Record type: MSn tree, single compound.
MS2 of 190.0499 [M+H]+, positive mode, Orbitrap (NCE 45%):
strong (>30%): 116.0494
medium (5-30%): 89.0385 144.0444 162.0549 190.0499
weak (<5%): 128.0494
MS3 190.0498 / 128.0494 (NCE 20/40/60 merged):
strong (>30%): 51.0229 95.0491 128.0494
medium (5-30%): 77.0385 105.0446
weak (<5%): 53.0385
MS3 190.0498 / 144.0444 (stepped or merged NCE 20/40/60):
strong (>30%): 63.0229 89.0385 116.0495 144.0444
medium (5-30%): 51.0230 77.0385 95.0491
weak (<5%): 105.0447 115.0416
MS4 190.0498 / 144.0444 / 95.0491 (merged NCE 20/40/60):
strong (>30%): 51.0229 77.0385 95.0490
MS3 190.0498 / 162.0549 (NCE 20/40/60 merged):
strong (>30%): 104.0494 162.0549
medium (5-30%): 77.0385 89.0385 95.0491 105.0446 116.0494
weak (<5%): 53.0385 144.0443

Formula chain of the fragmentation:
C10H8NO3+, minus CH2O3 gives C9H6N+
C10H8NO3+, minus CH2O2 gives C9H6NO+
C10H8NO3+, minus CO gives C9H8NO2+
Q: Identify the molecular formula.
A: C10H7NO3
Q: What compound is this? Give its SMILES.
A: O=C(O)c1coc(-c2ccccc2)n1
